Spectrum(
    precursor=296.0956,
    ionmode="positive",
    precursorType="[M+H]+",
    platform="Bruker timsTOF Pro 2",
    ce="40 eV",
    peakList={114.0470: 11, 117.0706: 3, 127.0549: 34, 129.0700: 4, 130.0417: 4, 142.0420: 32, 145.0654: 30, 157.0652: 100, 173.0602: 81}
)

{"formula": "C14H17NO4S", "groups": "alcohol; methoxy; sulfonamide; benzene ring", "smiles": "c1ccc2c(OC)ccc(S(=O)(=O)NCC(C)O)c2c1", "name": "N-(2-hydroxypropyl)-4-methoxynaphthalene-1-sulfonamide"}
